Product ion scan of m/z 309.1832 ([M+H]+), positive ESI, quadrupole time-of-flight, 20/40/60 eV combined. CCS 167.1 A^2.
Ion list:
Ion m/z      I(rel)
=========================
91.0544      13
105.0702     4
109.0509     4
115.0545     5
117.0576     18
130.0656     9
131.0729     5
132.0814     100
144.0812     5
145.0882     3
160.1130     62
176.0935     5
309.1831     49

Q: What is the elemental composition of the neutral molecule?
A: C17H20N6
Q: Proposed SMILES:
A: Cc1cc(NCCN2CCCc3ccccc32)n2ncnc2n1
Q: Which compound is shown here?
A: 5-methyl-N-[2-(1,2,3,4-tetrahydroquinolin-1-yl)ethyl]-[1,2,4]triazolo[1,5-a]pyrimidin-7-amine
